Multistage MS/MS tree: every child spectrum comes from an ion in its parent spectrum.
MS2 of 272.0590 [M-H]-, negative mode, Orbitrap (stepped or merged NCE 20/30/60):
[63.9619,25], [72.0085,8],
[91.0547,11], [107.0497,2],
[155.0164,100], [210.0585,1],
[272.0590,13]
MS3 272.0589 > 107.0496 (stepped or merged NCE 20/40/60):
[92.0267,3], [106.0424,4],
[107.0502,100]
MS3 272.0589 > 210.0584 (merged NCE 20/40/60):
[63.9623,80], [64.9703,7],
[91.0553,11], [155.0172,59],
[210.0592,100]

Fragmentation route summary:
C11H14NO5S- -(CH2O3)-> C10H12NO2S-
- Molecular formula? C11H15NO5S
- Translate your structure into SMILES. Cc1ccc(S(=O)(=O)NC(C(=O)O)C(C)O)cc1
